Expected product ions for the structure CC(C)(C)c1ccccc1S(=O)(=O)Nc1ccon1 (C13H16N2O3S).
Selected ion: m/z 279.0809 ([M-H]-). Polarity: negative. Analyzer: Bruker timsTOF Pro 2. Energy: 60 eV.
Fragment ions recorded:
63.9617 100 (O2S-);
77.0392 57 (C6H5-);
149.0954 14
